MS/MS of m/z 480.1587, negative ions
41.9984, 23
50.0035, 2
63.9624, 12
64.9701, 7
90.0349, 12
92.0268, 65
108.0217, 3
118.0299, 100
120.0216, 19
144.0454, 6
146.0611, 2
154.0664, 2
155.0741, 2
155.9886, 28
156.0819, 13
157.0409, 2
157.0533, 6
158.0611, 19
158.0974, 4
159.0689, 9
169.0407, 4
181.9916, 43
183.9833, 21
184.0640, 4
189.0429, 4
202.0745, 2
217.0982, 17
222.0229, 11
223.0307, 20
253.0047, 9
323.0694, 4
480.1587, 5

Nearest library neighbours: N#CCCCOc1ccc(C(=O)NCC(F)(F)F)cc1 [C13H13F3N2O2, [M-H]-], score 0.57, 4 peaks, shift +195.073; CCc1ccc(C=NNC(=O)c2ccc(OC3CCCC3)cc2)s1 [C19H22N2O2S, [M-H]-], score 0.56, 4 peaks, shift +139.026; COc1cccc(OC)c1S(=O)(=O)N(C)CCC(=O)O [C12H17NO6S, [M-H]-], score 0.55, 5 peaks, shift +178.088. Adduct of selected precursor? [M-H]-. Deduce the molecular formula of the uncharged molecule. C25H27N3O5S. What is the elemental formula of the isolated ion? C25H26N3O5S-. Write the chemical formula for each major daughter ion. 217.0982 C12H13N2O2-, 181.9916 C7H4NO3S-, 156.0819 C11H10N-, 63.9624 O2S-, 41.9984 CNO-. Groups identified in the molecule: amide; methoxy; sulfonamide; benzene ring. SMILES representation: CCc1noc(NC(C)=O)c1-c1ccc(OC)c(S(=O)(=O)N2CC=C(c3ccccc3)CC2)c1. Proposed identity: N-(3-ETHYL-4-{4-METHOXY-3-[(4-PHENYL-1,2,3,6-TETRAHYDROPYRIDIN-1-YL)SULFONYL]PHENYL}-1,2-OXAZOL-5-YL)ACETAMIDE. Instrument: Orbitrap ID-X, MSn scans merged into one pseudo-MS2. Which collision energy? NCE 20/40/45/60 merged.
